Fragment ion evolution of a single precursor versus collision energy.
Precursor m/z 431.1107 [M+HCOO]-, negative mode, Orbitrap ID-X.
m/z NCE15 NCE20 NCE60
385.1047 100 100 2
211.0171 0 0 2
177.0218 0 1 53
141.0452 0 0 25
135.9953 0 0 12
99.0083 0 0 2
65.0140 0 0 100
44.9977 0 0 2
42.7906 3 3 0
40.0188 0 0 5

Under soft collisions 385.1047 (C17H17ClF3N4O-) leads; under hard collisions 65.0140 (C3HN2-) leads.
Fragments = 385.1047 C17H17ClF3N4O-; 141.0452 C9H5N2-; 65.0140 C3HN2-
Formula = C17H18ClF3N4O
Smiles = O=C(NCC1CCN(CC(F)(F)F)C1)c1cc(-c2ccccc2Cl)n[nH]1
